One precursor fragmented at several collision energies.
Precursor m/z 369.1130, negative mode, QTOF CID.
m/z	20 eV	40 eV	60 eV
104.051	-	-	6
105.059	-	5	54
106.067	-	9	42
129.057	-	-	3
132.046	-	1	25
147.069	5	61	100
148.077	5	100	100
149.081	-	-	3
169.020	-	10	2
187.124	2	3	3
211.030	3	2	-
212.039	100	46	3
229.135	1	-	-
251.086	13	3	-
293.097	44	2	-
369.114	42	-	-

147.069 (C9H9NO-) becomes the base peak at high energy, while 212.039 (C9H10NO3S-) holds that role at low energy.
ADDUCT: [M-H]-
FRAGMENTS: 293.097 C14H17N2O3S-; 251.086 C12H15N2O2S-; 212.039 C9H10NO3S-; 148.077 C9H10NO-; 147.069 C9H9NO-; 132.046 C8H6NO-; 106.067 C7H8N-; 105.059 C7H7N-
FORMULA: C16H22N2O6S
SMILES: COCC1(C(=O)O)CCCN1S(=O)(=O)c1ccc(C)c(NC(C)=O)c1
NAME: 1-(3-acetamido-4-methylbenzenesulfonyl)-2-(methoxymethyl)pyrrolidine-2-carboxylic acid
